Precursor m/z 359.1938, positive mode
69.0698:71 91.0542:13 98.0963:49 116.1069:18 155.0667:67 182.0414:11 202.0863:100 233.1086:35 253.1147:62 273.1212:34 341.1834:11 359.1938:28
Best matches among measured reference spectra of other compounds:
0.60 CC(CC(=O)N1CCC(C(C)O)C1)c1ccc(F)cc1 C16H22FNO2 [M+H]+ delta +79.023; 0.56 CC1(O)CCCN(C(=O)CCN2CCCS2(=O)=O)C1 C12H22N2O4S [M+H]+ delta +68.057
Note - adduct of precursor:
[M+H]+
Which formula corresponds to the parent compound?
C18H25F3N2O2
Q: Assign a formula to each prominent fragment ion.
253.1147 C13H15F2N2O+, 155.0667 C9H9F2+, 69.0698 C5H9+
List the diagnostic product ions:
91.0542 = benzyl/tropylium
Which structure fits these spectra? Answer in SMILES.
CC(CCNC(=O)N1CC(C(C)(C)O)C1)c1cccc(C(F)(F)F)c1
Instrument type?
Orbitrap ID-X, MSn scans merged into one pseudo-MS2
Which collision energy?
stepped or merged NCE 20/30/40/60
